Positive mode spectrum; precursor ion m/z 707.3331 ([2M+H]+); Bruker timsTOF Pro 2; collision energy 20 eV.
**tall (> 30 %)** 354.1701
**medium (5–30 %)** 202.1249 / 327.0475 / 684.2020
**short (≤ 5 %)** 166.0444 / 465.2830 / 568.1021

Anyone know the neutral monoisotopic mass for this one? 353.1627
MolecularFormula: C21H23NO4
Parent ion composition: C42H47N2O8+
Product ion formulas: 354.1701 C21H24NO4+
Structure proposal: Cc1ccccc1C1CC1C(=O)N(C)Cc1ccc(OCC(=O)O)cc1
